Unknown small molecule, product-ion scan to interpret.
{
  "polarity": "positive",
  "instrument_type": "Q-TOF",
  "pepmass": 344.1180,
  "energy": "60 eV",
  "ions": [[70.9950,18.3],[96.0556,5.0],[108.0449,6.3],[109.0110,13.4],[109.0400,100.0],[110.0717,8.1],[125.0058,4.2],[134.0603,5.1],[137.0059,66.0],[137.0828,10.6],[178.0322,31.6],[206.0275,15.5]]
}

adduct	[M+H]+
neutral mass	343.1103
precursor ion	C16H18N5O2S+
fragments	206.0275 C10H8NO2S+; 178.0322 C9H8NOS+; 137.0828 C6H9N4+; 110.0717 C5H8N3+; 96.0556 C4H6N3+
formula	C16H17N5O2S
rdbe	11
groups	amide; furan; thiazole
smiles	Cc1ccc(-c2nc(C)c(C(=O)N3CCn4c(C)nnc4C3)s2)o1
